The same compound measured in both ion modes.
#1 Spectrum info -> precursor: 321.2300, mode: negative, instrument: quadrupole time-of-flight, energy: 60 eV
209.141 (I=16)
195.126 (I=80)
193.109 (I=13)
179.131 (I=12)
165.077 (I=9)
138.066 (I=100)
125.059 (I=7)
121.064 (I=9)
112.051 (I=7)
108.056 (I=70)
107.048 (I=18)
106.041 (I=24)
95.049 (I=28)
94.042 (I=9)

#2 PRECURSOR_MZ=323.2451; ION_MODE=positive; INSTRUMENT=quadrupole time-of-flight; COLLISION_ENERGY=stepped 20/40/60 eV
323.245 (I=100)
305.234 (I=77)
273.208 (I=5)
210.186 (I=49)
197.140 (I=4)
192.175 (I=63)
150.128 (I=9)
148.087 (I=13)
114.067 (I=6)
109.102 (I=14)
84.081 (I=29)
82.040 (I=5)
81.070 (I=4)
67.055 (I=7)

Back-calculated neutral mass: 322.2373 from 321.2300 as [M-H]-, 322.2378 from 323.2451 as [M+H]+.
What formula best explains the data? C17H30N4O2
Product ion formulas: from the [M+H]+ precursor, 305.234 C17H29N4O+; 210.186 C13H24NO+; 192.175 C13H22N+; 109.102 C8H13+; 84.081 C5H10N+
Top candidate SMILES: C1(c2nc(COC)n[nH]2)CCCCN1CC1(O)CCC(C)CC1
